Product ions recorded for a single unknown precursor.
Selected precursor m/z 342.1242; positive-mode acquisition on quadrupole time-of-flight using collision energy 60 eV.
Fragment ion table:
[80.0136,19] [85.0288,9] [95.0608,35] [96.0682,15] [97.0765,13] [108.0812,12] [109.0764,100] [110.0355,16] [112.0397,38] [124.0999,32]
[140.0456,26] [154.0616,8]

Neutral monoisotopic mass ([M+H]+): 342.1242 - 1.0073 = 341.1169 Da
Accurate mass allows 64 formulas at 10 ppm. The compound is C13H19N5O4S (+3.4 ppm, 7 rings plus double bonds).
Breaking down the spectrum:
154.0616 C6H8N3O2+, loss of C7H12N2O2S
140.0456 C5H6N3O2+, loss of C8H14N2O2S
124.0999 C7H12N2+, loss of C6H8N3O4S
110.0355 C4H4N3O+, loss of C9H16N2O3S
109.0764 C6H9N2+, loss of C7H11N3O4S
108.0812 C7H10N+, loss of C6H10N4O4S
97.0765 C5H9N2+, loss of C8H11N3O4S
96.0682 C5H8N2+, loss of C8H12N3O4S
95.0608 C5H7N2+, loss of C8H13N3O4S
Record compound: methyl 3-(1-ethyl-3,5-dimethyl-1H-pyrazole-4-sulfonamido)-1-methyl-1H-pyrazole-5-carboxylate [C13H19N5O4S] CCn1nc(C)c(S(=O)(=O)Nc2cc(C(=O)OC)n(C)n2)c1C
